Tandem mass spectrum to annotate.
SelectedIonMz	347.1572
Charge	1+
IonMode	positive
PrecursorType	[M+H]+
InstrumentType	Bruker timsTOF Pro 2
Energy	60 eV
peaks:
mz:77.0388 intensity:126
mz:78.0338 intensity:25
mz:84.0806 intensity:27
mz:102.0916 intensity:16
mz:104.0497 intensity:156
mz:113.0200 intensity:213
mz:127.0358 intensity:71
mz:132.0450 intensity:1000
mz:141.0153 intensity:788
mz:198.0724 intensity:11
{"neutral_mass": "346.1493", "precursor_ion": "C19H21F2N2O2+", "fragments": "141.0153 C7H3F2O+, 132.0450 C8H6NO+, 113.0200 C6H3F2+, 104.0497 C7H6N+, 77.0388 C6H5+", "diagnostic_ions": "84.0806 = tetrahydropyridinium (piperidine type), 77.0388 = phenyl", "formula": "C19H20F2N2O2", "rdbe": "10", "groups": "amide; alcohol; tertiary amine; benzene ring; piperidine; aryl fluoride", "smiles": "OC1CCN(Cc2ccccc2NC(=O)c2cc(F)ccc2F)CC1"}
